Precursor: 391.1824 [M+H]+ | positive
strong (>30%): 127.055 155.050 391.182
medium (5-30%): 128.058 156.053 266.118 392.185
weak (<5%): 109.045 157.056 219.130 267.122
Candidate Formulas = C24H23FN2O2 (+2.0 ppm), C18H25F3N2O4 (-3.9 ppm), C21H27FN2O2S (-6.7 ppm), C20H19FN8 (+8.8 ppm), C18H30O7S (+10.0 ppm); 105 CHNOPSFCl formulas within 10 ppm
Formula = C24H23FN2O2
Fragments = 266.118 C17H16NO2+; 127.055 C10H7+
Groups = amide; benzene ring; piperidine; aryl fluoride
Smiles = O=C(NCc1ccccc1F)C1CCCN(C(=O)c2cccc3ccccc23)C1
Instrument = Bruker timsTOF Pro 2
Collision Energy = 20/40/60 eV combined
Ccs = 191.9
